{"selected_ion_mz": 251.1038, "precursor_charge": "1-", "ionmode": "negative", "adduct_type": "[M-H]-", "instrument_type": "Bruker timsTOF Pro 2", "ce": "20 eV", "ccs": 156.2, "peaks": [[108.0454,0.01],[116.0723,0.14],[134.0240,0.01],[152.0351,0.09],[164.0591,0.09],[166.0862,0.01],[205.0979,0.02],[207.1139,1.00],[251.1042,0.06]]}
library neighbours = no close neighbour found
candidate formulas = C12H16N2O4 (+0.3 ppm), C7H17ClN6O2 (+3.7 ppm), C12H19ClF2O (+7.2 ppm), C10H21FN2S2 (-7.7 ppm), C11H19F2O2P (+7.9 ppm); 15 CHNOPSFCl formulas within 10 ppm
formula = C12H16N2O4
fragments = 207.1139 C11H15N2O2-, 164.0591 C8H8N2O2-, 116.0723 C5H10NO2-
groups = carboxylic acid; amide; pyridine
smiles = CCCN(CC(=O)O)C(=O)c1ccc(C)[nH]c1=O
